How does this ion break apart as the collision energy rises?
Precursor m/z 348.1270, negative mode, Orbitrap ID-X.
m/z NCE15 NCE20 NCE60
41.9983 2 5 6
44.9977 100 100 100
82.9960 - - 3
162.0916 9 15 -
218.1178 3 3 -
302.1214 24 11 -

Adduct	[M+HCOO]-
Formula	C17H21NO2S
Smiles	c1ccc(C(O)CCNC(=O)C(CC)c2ccccc2)s1
